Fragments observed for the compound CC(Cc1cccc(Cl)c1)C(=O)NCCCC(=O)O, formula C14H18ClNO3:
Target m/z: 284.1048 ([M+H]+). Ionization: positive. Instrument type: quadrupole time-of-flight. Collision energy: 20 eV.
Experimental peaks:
# low abundance, <5%
87.044 [C4H7O2+], 284.105 [C14H19ClNO3+]
# less abundant, 5-30%
104.071 [C4H10NO2+], 181.042 [C10H10ClO+]
# abundant, >30%
86.060 [C4H8NO+], 125.016 [C7H6Cl+], 153.047 [C9H10Cl+]
